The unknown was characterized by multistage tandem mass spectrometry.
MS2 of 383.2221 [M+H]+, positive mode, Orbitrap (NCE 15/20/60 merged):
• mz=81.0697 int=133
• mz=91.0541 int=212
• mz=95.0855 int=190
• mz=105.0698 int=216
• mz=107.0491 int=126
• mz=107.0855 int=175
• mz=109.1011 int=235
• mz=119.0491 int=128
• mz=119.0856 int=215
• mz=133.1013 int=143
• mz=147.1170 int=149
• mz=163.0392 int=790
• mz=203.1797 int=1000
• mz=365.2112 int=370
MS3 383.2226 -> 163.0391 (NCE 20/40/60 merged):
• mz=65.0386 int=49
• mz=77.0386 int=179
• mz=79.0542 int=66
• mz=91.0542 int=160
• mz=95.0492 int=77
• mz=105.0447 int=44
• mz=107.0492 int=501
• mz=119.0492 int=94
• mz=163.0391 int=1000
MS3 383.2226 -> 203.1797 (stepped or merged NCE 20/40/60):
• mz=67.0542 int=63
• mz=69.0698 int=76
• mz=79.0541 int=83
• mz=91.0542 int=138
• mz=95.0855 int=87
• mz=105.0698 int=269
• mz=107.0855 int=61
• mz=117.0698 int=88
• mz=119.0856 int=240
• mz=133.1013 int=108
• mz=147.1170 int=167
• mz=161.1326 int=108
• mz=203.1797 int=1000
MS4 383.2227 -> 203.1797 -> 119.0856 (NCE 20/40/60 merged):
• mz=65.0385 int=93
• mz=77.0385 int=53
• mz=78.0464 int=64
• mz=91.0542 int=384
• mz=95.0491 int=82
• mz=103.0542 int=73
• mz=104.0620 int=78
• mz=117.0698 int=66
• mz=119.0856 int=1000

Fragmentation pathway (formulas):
C24H31O4+ -(C15H24O)-> C9H7O3+
C24H31O4+ -(C9H8O4)-> C15H23+ -(C6H12)-> C9H11+
1. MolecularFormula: C24H30O4
2. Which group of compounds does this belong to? Phenylpropanoids and polyketides > Coumarins and derivatives
3. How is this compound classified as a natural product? Shikimates and Phenylpropanoids; Coumarins; Simple coumarins
4. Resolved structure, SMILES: C=C1CCC2C(C)(C)C(O)CCC2(C)C1COc1ccc2ccc(=O)oc2c1
5. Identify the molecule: Gummosin
